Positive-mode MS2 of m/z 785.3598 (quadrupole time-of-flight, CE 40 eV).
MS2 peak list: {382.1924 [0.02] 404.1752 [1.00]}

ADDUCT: [2M+Na]+
FORMULA: C22H24FN3O2
PRECURSOR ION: C44H48F2N6NaO4+
